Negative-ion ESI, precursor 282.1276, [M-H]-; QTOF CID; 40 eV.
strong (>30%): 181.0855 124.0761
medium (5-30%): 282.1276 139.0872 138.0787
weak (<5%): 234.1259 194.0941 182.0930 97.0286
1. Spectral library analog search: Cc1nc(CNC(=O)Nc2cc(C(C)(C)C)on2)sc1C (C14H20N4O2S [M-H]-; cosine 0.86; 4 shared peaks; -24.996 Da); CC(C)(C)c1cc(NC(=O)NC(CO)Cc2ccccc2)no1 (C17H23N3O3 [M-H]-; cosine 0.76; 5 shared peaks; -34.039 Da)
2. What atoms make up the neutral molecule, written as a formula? C13H21N3O2S
3. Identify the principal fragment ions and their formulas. 181.0855 C8H11N3O2-, 139.0872 C7H11N2O-, 138.0787 C7H10N2O-, 124.0761 C7H10NO-
4. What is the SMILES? CSC1(CNC(=O)Nc2cc(C(C)(C)C)on2)CC1
